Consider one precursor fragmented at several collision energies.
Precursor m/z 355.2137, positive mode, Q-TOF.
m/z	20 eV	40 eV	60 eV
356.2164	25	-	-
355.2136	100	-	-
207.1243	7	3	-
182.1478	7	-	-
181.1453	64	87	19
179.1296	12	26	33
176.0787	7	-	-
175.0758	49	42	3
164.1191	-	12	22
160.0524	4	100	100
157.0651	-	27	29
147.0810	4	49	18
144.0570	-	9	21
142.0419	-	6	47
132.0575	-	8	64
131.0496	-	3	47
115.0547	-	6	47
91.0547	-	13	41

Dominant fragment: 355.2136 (C20H27N4O2+) at low energy, 160.0524 (C8H6N3O+) at high energy.
Adduct: [M+H]+
Formula: C20H26N4O2
Smiles: CCc1nc(C2CCN(C(=O)C3CC3c3ccc(OC)cc3)CC2)n[nH]1
